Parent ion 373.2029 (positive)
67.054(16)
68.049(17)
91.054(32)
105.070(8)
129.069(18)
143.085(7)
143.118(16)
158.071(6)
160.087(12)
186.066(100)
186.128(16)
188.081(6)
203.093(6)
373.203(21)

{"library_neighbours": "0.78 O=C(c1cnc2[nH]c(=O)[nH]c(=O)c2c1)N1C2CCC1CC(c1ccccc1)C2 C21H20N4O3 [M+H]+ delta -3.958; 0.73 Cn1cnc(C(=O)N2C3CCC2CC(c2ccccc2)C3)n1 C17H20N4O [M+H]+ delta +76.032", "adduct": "[M+H]+", "formula": "C23H24N4O", "fragments": "186.066 C10H8N3O+; 129.069 C10H9+; 91.054 C7H7+; 68.049 C4H6N+; 67.054 C5H7+", "groups": "amide, benzene ring, piperidine, pyrrolidine", "smiles": "Cc1nc(-c2ccc(C(=O)N3C4CCC3CC(c3ccccc3)C4)cc2)n[nH]1", "instrument": "Orbitrap ID-X", "collision_energy": "NCE 45"}
